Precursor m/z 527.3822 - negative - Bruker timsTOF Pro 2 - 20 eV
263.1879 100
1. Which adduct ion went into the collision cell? [2M-H]-
2. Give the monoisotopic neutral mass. 264.1950
3. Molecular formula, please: C14H24N4O
4. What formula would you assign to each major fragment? 263.1879 C14H23N4O-
